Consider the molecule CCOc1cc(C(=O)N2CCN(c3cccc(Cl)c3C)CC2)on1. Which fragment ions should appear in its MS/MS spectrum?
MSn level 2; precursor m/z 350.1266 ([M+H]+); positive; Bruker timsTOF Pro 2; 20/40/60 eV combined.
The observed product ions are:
350.1275 999 C17H21ClN3O3+
307.0851 252 C15H16ClN2O3+
279.0540 61
209.0918 165 C10H13N2O3+
196.0532 32
183.0771 41 C8H11N2O3+
181.0610 57 C8H9N2O3+
168.0580 223 C9H11ClN+
152.0267 32 C8H7ClN+
140.0338 61 C6H6NO3+
133.0890 164 C9H11N+
132.0813 132 C9H10N+
118.0657 103 C8H8N+
117.0577 48 C8H7N+
112.0034 151 C4H2NO3+
84.0088 38 C3H2NO2+
Collision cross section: 188.9
